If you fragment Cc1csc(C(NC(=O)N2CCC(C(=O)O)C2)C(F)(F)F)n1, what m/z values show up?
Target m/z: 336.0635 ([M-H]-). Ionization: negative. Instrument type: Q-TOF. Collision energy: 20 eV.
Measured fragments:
30-100%: 114.056 [C5H8NO2-]
5-30%: 221.000	232.043	290.050	316.061
0-5%: 115.052 [C4H7N2O2-]	246.059
